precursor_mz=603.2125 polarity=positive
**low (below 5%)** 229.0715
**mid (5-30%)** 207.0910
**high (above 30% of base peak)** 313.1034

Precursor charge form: [2M+Na]+. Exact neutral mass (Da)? 290.1127. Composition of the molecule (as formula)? C12H14N6O3. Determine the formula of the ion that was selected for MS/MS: C24H28N12NaO6+. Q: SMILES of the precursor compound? Cc1nc(CN(C)c2c(C#N)c(=O)n(C)c(=O)n2C)no1. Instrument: Bruker timsTOF Pro 2. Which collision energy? 40 eV. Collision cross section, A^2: 244.8.
